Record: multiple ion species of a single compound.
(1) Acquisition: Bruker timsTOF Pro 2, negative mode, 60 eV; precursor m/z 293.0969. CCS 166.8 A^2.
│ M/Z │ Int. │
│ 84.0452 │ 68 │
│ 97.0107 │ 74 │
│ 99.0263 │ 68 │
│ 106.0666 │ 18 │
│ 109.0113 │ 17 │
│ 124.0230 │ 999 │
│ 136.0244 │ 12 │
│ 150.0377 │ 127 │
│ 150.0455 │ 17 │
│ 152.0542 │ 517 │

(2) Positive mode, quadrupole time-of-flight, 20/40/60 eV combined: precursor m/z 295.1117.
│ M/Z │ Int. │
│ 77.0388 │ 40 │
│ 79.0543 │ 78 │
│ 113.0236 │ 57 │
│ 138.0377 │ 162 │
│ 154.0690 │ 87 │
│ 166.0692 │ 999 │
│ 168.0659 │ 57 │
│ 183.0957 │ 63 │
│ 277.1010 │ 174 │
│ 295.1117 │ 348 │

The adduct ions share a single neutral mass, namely 294.1042 from 293.0969 as [M-H]-, 294.1044 from 295.1117 as [M+H]+.
Question: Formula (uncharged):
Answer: C14H18N2O3S
Question: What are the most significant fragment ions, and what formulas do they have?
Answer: from the [M+H]+ precursor, 277.1010 C14H17N2O2S+, 183.0957 C9H15N2S+, 166.0692 C9H12NS+, 154.0690 C8H12NS+, 138.0377 C7H8NS+
Question: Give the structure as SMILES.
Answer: O=C(O)C1CC1C(=O)NCCc1nc2c(s1)CCCC2
